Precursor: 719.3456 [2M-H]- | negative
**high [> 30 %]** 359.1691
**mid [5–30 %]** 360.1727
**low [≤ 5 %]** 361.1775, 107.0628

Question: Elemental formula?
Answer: C19H22F2N4O
Question: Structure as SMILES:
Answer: O=C(NC1CCN(Cc2ccc(F)c(F)c2)CC1)c1cc(C2CC2)[nH]n1
Question: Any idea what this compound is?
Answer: 5-cyclopropyl-N-{1-[(3,4-difluorophenyl)methyl]piperidin-4-yl}-1H-pyrazole-3-carboxamide
Question: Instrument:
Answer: Bruker timsTOF Pro 2
Question: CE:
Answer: 40 eV
Question: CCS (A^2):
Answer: 267.0
